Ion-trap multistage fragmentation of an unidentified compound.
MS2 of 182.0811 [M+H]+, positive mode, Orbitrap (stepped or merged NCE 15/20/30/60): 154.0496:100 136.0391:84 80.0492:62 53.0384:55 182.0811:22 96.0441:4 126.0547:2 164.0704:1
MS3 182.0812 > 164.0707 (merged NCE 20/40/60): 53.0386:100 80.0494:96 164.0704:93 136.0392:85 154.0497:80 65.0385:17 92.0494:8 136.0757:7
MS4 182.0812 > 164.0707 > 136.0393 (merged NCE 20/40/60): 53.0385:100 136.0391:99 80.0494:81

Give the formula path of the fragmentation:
C9H12NO3+ -(H2O)-> C9H10NO2+ -(C2H4)-> C7H6NO2+
1. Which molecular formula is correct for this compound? C9H11NO3
2. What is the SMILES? CCOc1nccc(C)c1C(=O)O
